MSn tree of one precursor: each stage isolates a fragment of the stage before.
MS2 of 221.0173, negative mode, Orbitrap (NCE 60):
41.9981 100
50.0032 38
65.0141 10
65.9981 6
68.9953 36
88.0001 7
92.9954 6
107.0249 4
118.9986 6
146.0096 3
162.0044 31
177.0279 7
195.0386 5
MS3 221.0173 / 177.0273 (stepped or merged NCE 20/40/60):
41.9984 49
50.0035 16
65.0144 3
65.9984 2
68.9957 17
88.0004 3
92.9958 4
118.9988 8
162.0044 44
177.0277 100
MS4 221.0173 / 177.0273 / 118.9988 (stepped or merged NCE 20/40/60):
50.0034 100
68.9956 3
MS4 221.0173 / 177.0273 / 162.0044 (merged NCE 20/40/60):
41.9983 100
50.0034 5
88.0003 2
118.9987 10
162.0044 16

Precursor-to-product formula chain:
C7H4F3N2O3-, minus CO2 gives C6H4F3N2O-, minus CH3 gives C5HF3N2O-
1. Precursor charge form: [M-H]-
2. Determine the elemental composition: C7H5F3N2O3
3. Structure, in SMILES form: COc1ncc(C(=O)O)c(C(F)(F)F)n1
4. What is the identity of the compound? 2-METHOXY-4-(TRIFLUOROMETHYL)PYRIMIDINE-5-CARBOXYLIC ACID
